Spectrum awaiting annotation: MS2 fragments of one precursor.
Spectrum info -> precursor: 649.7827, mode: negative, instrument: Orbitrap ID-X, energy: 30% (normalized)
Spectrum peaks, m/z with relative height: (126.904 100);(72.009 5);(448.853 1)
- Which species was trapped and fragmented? [M-H]-
- Assign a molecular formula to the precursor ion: C15H11I3NO4-
- Major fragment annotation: 72.009 C2H2NO2-
- Assignment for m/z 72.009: C2H2NO2-
- MolecularFormula: C15H12I3NO4
- In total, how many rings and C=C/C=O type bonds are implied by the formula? 9
- Which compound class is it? Organic acids and derivatives > Carboxylic acids and derivatives > Amino acids, peptides, and analogues
- Biosynthetic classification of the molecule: Amino acids and Peptides / Small peptides / Aminoacids
- Anyone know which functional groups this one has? carboxylic acid, phenol, primary amine, benzene ring
- Report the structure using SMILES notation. NC(Cc1cc(I)c(Oc2ccc(O)c(I)c2)c(I)c1)C(=O)O
- Compound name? liothyronine
- Primary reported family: Hominidae
